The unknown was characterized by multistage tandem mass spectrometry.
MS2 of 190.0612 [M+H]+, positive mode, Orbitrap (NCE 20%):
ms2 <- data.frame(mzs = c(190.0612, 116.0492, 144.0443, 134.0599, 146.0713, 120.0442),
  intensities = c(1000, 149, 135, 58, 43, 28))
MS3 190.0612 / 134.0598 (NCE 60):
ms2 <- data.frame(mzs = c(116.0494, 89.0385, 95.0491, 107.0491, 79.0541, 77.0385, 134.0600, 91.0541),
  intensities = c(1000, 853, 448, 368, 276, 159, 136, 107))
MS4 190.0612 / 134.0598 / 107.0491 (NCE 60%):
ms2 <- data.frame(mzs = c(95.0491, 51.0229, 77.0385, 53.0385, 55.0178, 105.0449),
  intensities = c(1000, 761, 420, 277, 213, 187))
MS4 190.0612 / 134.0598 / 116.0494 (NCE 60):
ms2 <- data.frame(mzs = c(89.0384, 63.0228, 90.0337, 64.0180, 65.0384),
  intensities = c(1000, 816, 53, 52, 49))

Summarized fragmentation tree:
C9H8N3O2+, minus CN2O gives C8H8NO+, minus CHN gives C7H7O+
C9H8N3O2+, minus CN2O gives C8H8NO+, minus H2O gives C8H6N+
Provide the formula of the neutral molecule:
C9H7N3O2
Molecule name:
2-(1H-1,2,3-TRIAZOL-1-YL)BENZOIC ACID
Inferred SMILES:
O=C(O)c1ccccc1-n1ccnn1
